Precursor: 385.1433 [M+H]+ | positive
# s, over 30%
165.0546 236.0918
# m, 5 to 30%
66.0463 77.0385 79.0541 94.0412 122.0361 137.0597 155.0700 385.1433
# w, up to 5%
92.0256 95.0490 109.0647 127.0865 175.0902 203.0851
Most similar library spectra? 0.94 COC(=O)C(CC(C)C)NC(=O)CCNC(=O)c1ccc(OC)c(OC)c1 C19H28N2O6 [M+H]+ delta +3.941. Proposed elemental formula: C17H24N2O6S. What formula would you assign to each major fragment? 236.0918 C12H14NO4+, 165.0546 C9H9O3+, 137.0597 C8H9O2+, 79.0541 C6H7+, 77.0385 C6H5+. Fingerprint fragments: 77.0385 = phenyl. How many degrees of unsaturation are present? 7. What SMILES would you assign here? COc1ccc(C(=O)NCCC(=O)NC(CCSC)C(=O)O)cc1OC. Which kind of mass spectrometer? Orbitrap ID-X, MSn scans merged into one pseudo-MS2. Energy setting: merged NCE 15/20/40/60.
